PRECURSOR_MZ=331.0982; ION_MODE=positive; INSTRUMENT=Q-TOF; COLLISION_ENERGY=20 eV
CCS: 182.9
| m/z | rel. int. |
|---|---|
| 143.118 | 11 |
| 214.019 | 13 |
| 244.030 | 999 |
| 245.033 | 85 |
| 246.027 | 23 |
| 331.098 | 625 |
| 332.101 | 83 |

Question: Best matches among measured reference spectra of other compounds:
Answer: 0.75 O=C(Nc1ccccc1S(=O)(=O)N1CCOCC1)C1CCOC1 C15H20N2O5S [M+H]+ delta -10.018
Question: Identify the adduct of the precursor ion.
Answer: [M+H]+
Question: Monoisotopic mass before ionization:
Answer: 330.0902
Question: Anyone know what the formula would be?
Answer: C15H20Cl2N2O2
Question: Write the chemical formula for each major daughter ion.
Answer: 244.030 C11H12Cl2NO+
Question: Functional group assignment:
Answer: amide, tertiary amine, benzene ring, morpholine, aryl chloride
Question: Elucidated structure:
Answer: N1(CCC(=O)NCC)CCOC(c2ccc(Cl)c(Cl)c2)C1
